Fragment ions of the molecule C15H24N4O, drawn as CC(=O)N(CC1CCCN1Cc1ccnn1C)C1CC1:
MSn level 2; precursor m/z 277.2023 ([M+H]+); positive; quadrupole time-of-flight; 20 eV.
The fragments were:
84.0809/3.8(C5H10N+) 95.0610/77.5(C5H7N2+) 123.1050/4.1(C8H13N+) 126.0922/100.0(C7H12NO+) 135.0921/9.5(C8H11N2+) 139.1232/5.2(C8H15N2+) 181.1336/14.4(C10H17N2O+) 182.1410/8.2(C10H18N2O+) 195.1499/2.6(C11H19N2O+) 277.2019/83.9(C15H25N4O+)
